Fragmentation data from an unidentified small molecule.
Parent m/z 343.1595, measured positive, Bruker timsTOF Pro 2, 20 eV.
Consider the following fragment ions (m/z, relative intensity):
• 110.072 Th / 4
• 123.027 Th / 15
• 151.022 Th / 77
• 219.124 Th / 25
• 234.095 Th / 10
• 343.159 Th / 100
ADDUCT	[M+H]+
FORMULA	C18H22N4OS
SMILES	CN(c1cccnn1)C1CCN(C(=O)c2sccc2C2CC2)CC1
NAME	N-[1-(3-cyclopropylthiophene-2-carbonyl)piperidin-4-yl]-N-methylpyridazin-3-amine
